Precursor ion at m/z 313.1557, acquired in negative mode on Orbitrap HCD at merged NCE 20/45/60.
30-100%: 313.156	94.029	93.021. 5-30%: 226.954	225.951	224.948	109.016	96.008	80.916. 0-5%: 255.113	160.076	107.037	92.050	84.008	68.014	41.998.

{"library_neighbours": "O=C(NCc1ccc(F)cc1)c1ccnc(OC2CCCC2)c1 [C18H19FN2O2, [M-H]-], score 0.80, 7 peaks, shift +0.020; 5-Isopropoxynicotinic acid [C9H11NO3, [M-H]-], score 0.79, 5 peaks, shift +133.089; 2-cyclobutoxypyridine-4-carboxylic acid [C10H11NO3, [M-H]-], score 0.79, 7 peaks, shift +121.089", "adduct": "[M-H]-", "candidate_formulas": "C18H22N2O3 (-0.2 ppm), C12H23N6O2P (+3.1 ppm), C11H19FN8O2 (+4.7 ppm); 17 CHNOPSFCl formulas within 5 ppm", "formula": "C18H22N2O3", "diagnostic_ions": "41.998 = cyanate", "smiles": "COCCOc1cc(C(=O)Nc2ccccc2C(C)C)ccn1"}
